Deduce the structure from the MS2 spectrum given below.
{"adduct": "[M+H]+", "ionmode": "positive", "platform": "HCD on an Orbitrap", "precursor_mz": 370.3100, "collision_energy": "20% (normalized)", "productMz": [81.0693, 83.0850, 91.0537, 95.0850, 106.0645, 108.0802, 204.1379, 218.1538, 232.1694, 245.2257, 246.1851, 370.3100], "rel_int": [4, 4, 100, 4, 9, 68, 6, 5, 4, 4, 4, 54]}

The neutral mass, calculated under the [M+H]+ assumption, is 370.3100 - 1.0073 = 369.3027 Da.
We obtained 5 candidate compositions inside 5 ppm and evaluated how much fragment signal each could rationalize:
C15H37F2N7O -0.1 ppm, 2%
C25H39NO -1.2 ppm, 100%
C20H39F4N +2.3 ppm, 0%
C18H36FN7 +3.0 ppm, 92%
C22H40FNO2 -4.3 ppm, 38%
Final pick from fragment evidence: C25H39NO, at -1.2 ppm, RDBE 7.
Main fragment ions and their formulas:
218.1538 C14H20NO+, loss of C11H20
204.1379 C13H18NO+, loss of C12H22
108.0802 C7H10N+, loss of C18H30O
106.0645 C7H8N+, loss of C18H32O
91.0537 C7H7+, loss of C18H33NO; benzyl/tropylium
Structural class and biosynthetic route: Fatty acids > Fatty amides > N-acyl amines
Source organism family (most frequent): Brassicaceae
Confirmed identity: N-Benzyl Linoleamide, C25H39NO, CCCCCC=CCC=CCCCCCCCC(=O)NCc1ccccc1
